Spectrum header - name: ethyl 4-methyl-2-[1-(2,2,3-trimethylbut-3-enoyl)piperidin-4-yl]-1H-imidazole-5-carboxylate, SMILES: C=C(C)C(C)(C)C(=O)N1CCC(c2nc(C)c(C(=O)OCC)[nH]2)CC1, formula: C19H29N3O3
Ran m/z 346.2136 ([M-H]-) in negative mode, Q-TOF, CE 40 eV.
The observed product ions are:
+++, above 30% of base peak: [135.0930 [C8H11N2-],179.0826 [C9H11N2O2-],234.1256 [C12H16N3O2-],274.1925 [C16H24N3O-],346.2138 [C19H28N3O3-]]
++, 5-30%: [151.0508 [C7H7N2O2-],164.1195 [C9H14N3-],207.1125 [C11H15N2O2-],236.1411 [C12H18N3O2-],318.1821 [C17H24N3O3-]]
Ion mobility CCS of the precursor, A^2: 195.5
